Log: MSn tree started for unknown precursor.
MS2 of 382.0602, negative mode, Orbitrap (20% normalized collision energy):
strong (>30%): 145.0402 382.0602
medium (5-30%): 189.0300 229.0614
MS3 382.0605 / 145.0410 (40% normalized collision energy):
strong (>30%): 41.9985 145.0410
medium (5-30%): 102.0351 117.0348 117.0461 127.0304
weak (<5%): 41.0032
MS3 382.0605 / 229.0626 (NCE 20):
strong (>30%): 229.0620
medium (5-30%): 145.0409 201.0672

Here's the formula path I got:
C19H13ClN3O4-, minus C11H8ClNO3 gives C8H5N2O-
C19H13ClN3O4-, minus C7H4ClNO gives C12H9N2O3-
{"adduct": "[M-H]-", "formula": "C19H14ClN3O4", "smiles": "C1(=O)C(OC(=O)c2n[nH]c(=O)c3ccccc23)CCN1c1ccccc1Cl"}
